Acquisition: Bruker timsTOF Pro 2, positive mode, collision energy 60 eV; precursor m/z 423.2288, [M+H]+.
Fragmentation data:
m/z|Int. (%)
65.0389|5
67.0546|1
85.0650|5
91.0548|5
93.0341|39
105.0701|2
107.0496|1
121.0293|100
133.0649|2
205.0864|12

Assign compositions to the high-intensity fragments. 205.0864 C12H13O3+, 121.0293 C7H5O2+, 93.0341 C6H5O+. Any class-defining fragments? 91.0548 = benzyl/tropylium. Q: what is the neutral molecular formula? C25H30N2O4. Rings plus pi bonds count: 12. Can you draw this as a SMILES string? O=C(NCc1ccccc1)C1CCN(C(=O)c2cccc(OCC3CCCO3)c2)CC1.
